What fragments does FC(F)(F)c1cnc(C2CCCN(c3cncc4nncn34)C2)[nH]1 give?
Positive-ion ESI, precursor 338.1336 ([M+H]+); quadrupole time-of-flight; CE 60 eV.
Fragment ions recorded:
S (>30%) at m/z 143.042 163.048.
M (5-30%) at m/z 94.065 121.051 187.049 119.060 169.056 149.033.
